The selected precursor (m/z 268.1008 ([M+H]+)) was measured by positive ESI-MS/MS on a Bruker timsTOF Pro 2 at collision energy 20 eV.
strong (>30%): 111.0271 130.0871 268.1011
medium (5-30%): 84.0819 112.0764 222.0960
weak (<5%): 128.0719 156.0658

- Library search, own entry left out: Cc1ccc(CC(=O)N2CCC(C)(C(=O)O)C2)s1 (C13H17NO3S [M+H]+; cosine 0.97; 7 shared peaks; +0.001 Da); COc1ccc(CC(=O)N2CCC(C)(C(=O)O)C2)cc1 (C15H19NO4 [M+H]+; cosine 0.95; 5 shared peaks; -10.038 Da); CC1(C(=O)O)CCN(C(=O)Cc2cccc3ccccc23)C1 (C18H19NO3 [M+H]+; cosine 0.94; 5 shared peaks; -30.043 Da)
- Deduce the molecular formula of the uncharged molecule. C13H17NO3S
- Annotate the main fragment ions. 130.0871 C6H12NO2+; 111.0271 C6H7S+; 84.0819 C5H10N+
- Structure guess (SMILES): CC(C(=O)N1CCC(C)(C(=O)O)C1)c1cccs1
- Which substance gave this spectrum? 3-methyl-1-[2-(thiophen-2-yl)propanoyl]pyrrolidine-3-carboxylic acid
